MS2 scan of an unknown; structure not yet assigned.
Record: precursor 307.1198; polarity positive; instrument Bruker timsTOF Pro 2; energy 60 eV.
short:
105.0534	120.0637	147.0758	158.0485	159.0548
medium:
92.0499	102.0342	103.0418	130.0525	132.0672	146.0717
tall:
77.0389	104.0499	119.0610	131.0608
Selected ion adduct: [M+H]+. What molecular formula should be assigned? C17H14N4O2. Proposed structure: c1cc(OCC(=O)NCc2nc3ccccc3[nH]2)ccc1C#N.
